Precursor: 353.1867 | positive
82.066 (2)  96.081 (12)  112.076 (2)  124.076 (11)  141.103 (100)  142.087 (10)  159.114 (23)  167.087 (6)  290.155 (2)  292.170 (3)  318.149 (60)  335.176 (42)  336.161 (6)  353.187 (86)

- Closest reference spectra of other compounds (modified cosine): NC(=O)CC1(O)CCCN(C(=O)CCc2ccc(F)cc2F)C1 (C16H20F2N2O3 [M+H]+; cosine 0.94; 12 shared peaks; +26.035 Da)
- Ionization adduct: [M+H]+
- Candidate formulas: C21H24N2O3 (+2.1 ppm), C19H26F2N2S (+2.7 ppm), C17H30ClFO4 (-6.4 ppm), C11H25ClF4N6 (+8.2 ppm), C16H22F2N6O (-8.2 ppm); 47 CHNOPSFCl formulas within 10 ppm
- Determine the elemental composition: C21H24N2O3
- Write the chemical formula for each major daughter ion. 335.176 C21H23N2O2+; 318.149 C21H20NO2+; 167.087 C13H11+; 159.114 C7H15N2O2+; 142.087 C7H12NO2+; 141.103 C7H13N2O+; 124.076 C7H10NO+; 96.081 C6H10N+
- Neutral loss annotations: H2O (water) to 335.176
- Predicted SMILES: NC(=O)CC1(O)CCCN(C(=O)Cc2ccc(-c3ccccc3)cc2)C1
- Instrument: Bruker timsTOF Pro 2
- CE: 20 eV
- Collision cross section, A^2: 187.7
